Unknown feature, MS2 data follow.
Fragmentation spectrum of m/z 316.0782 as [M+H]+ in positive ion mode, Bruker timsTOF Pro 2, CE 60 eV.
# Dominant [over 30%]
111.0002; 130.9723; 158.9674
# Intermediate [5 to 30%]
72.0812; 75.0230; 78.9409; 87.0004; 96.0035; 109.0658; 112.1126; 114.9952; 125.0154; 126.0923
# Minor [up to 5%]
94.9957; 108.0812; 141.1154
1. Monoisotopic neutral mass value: 315.0696
2. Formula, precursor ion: C14H19ClNO3S+
3. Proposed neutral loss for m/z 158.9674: C8H15NO2
4. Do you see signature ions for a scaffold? 125.0154 = chlorobenzyl
5. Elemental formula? C14H18ClNO3S
6. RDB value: 6
7. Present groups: amide, sulfone, benzene ring, aryl chloride
8. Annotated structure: C=C(C)CNC(=O)C(C)(C)S(=O)(=O)c1ccc(Cl)cc1
